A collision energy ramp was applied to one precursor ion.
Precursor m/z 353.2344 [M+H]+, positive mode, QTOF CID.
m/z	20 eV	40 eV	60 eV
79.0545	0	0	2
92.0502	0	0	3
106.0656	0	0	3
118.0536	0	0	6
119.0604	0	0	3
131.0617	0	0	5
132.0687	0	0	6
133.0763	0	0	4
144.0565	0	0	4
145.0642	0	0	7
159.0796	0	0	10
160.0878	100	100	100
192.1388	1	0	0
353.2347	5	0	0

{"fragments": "160.0878 C9H10N3+", "formula": "C21H28N4O", "smiles": "CCC(C)(O)CN(Cc1ccccc1)Cc1cnc2c(c1)c(C)nn2C"}
